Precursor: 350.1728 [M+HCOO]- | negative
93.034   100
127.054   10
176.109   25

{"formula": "C16H23N3O3", "fragments": "176.109 C11H14NO-, 127.054 C10H7-, 93.034 C6H5O-", "rdbe": "7", "smiles": "C1(Oc2ccccc2)CCCC1NC(=O)NCCNC(C)=O", "instrument": "Bruker timsTOF Pro 2", "collision_energy": "40 eV", "ccs": "183.2"}
